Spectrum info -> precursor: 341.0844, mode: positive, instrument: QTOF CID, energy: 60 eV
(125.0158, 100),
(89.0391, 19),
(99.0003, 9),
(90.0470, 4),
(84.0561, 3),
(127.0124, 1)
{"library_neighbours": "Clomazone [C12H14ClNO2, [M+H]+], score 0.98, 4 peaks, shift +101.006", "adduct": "[M+H]+", "formula": "C14H17ClN4O2S", "fragments": "125.0158 C7H6Cl+; 90.0470 C7H6+; 89.0391 C7H5+", "groups": "sulfonamide; benzene ring; pyrrolidine; aryl chloride", "smiles": "Clc1ccc(S(=O)(=O)N2CCCC2c2nncn2C)c(C)c1", "name": "3-[1-(4-chloro-2-methylbenzenesulfonyl)pyrrolidin-2-yl]-4-methyl-4H-1,2,4-triazole"}
